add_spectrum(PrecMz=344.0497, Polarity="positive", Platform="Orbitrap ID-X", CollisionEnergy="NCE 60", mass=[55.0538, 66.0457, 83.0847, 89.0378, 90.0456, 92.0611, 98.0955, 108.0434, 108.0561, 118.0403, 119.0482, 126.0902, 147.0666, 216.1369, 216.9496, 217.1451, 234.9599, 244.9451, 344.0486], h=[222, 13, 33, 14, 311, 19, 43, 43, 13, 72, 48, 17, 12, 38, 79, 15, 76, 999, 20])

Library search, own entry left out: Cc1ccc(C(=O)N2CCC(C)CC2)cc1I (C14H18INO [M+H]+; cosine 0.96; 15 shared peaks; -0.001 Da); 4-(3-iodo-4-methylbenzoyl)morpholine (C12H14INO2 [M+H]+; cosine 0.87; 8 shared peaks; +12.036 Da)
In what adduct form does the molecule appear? [M+H]+
What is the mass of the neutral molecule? 343.0433
Neutral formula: C14H18INO
Which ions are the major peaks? 244.9451 C8H6IO+, 90.0456 C7H6+, 55.0538 C4H7+
Detected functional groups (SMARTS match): amide, benzene ring
Putative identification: 1-(3-iodo-4-methylbenzoyl)azepane
Deduced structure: C1CCCN(C(=O)c2ccc(C)c(I)c2)CC1
